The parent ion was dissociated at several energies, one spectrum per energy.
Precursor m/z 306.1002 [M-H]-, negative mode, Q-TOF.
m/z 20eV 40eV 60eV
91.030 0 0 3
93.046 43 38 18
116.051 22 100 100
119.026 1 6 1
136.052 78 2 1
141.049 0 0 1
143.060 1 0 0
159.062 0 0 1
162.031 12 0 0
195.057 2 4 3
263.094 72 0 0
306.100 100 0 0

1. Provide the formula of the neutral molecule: C16H13N5O2
2. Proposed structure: NC(=O)c1cccc(NC(=O)c2ccccc2-n2cccn2)n1
